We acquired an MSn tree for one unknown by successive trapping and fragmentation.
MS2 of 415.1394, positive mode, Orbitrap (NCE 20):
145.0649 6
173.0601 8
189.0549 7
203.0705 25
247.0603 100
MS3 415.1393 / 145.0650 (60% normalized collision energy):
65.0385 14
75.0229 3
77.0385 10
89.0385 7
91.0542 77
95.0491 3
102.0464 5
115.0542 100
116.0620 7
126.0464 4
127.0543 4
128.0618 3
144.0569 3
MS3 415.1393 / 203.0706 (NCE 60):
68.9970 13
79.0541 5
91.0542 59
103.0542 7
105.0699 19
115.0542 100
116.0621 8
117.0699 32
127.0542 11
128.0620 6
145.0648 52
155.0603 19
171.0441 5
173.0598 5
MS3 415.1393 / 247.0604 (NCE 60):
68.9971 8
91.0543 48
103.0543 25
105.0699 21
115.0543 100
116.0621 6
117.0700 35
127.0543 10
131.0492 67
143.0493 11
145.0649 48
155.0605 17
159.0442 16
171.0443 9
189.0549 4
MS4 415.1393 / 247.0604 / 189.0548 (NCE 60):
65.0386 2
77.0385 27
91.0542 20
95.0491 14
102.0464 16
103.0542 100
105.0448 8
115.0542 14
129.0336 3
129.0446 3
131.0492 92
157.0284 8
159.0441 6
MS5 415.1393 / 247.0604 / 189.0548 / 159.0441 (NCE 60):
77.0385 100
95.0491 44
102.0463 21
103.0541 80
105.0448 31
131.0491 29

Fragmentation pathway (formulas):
C22H23O8+, minus C12H14O7 gives C10H9O+
C22H23O8+, minus C10H12O5 gives C12H11O3+
C22H23O8+, minus C9H12O3 gives C13H11O5+, minus C2H2O2 gives C11H9O3+, minus CH2O gives C10H7O2+
Adduct: [M+H]+
Formula: C22H22O8
Class: Lignans, neolignans and related compounds / Lignan lactones
Smiles: COc1cc(C2c3cc4c(c(O)c3CC3COC(=O)C32)OCO4)cc(OC)c1OC
Name: beta-Peltatin
